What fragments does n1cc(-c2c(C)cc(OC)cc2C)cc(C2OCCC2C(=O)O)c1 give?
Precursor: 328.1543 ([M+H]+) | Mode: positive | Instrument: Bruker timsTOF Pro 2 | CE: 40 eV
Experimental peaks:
#Peak m/z, Rel. Int., Ion
328.155, 100.0, C19H22NO4+
313.132, 13.9, C18H19NO4+
310.144, 5.2, C19H20NO3+
285.136, 52.2, C17H19NO3+
284.129, 29.0, C17H18NO3+
282.149, 14.0, C18H20NO2+
256.134, 4.2, C16H18NO2+
252.138, 4.7, C17H18NO+
242.118, 10.8, C15H16NO2+
240.138, 11.0, C16H18NO+
228.138, 5.9, C15H18NO+
227.130, 10.6, 
226.123, 3.9, C15H16NO+
214.122, 7.0, C14H16NO+
213.114, 5.1, 
212.108, 8.7, C14H14NO+
